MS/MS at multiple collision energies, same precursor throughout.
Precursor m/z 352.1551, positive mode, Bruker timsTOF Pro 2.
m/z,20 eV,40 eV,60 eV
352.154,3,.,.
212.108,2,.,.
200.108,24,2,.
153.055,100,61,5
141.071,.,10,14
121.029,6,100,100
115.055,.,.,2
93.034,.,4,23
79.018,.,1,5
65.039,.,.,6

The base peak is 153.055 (C8H9O3+) when the collision energy is low and 121.029 (C7H5O2+) when it is high.
Question: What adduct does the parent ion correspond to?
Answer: [M+H]+
Question: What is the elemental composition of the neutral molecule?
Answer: C21H21NO4
Question: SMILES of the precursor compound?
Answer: COC(=O)c1cc(CN(C)C(=O)Cc2ccc3ccccc3c2)oc1C
Question: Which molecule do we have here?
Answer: methyl 2-methyl-5-{[N-methyl-2-(naphthalen-2-yl)acetamido]methyl}furan-3-carboxylate
